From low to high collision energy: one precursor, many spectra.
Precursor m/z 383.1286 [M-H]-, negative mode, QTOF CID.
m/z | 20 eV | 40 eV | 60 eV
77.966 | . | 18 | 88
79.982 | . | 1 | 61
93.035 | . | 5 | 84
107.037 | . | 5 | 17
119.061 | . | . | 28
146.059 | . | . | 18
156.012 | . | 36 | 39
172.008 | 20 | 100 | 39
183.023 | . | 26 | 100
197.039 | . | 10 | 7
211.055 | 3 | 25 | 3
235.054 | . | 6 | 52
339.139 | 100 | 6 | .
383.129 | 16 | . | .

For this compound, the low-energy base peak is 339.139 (C16H23N2O4S-) and the high-energy base peak is 183.023 (C7H7N2O2S-).
FRAGMENTS: 339.139 C16H23N2O4S-, 235.054 C11H11N2O2S-, 211.055 C9H11N2O2S-, 197.039 C8H9N2O2S-, 183.023 C7H7N2O2S-, 172.008 C6H6NO3S-, 156.012 C6H6NO2S-, 146.059 C9H8NO-
FORMULA: C17H24N2O6S
SMILES: c1c(S(N)(=O)=O)ccc(N2CC(C)OC3(CCOC(C)C3)C2)c1C(=O)O
NAME: 2-{2,8-dimethyl-1,9-dioxa-4-azaspiro[5.5]undecan-4-yl}-5-sulfamoylbenzoic acid
